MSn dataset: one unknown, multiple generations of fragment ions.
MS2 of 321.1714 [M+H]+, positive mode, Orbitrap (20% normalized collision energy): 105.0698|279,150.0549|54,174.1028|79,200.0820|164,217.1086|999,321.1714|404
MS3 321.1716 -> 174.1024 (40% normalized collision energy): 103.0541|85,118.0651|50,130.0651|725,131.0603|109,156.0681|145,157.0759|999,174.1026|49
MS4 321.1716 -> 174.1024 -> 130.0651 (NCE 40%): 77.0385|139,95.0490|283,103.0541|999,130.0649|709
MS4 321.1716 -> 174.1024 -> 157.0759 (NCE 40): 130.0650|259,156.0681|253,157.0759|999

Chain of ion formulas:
C19H21N4O+ -(C9H9NO)-> C10H12N3+ -(CH4N2)-> C9H8N+
C19H21N4O+ -(C9H9NO)-> C10H12N3+ -(H3N)-> C10H9N2+
formula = C19H20N4O
smiles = CC(NC(=O)NCc1ccccc1-n1ccnc1)c1ccccc1
